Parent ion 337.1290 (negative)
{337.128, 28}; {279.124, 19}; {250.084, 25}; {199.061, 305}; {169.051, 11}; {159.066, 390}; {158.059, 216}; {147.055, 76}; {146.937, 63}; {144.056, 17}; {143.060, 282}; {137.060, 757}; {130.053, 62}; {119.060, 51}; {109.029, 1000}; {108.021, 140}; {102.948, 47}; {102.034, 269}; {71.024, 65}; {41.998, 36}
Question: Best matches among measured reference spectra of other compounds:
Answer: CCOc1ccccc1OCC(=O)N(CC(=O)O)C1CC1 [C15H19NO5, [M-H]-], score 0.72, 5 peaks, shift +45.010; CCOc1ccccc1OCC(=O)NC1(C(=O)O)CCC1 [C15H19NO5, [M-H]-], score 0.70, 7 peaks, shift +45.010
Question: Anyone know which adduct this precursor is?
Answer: [M-H]-
Question: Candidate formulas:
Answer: C14H14N10O (+3.2 ppm), C18H23FO3S (+3.2 ppm), C18H26O2S2 (-3.4 ppm), C16H25F3S2 (+3.8 ppm), C18H18N4O3 (-4.8 ppm); 30 CHNOPSFCl formulas within 5 ppm
Question: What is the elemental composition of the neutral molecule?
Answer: C18H18N4O3
Question: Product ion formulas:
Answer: 199.061 C10H7N4O-, 159.066 C8H7N4-, 143.060 C9H7N2-, 109.029 C6H5O2-, 102.034 C7H4N-
Question: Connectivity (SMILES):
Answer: c1cccc(OCC)c1OCC(=O)NN=C1N=C(N)c2ccccc21
Question: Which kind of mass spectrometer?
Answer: Orbitrap ID-X
Question: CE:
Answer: NCE 30%
